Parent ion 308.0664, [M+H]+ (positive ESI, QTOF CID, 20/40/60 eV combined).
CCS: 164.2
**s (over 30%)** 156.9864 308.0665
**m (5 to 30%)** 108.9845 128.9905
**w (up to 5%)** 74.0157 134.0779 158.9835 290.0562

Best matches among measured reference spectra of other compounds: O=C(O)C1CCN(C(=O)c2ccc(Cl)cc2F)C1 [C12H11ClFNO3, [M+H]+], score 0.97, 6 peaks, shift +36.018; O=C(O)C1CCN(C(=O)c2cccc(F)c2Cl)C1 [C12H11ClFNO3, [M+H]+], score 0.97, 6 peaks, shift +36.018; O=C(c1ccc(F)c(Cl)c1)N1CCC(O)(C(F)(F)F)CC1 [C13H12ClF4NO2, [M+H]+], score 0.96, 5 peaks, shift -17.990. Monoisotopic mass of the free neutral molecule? 307.0587. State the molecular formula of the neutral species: C13H13ClF3NO2. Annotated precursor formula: C13H14ClF3NO2+. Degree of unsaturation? 6. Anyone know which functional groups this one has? amide, alcohol, benzene ring, piperidine, aryl fluoride, aryl chloride. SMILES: O=C(c1cc(Cl)ccc1F)N1CCC(O)(C(F)F)CC1.
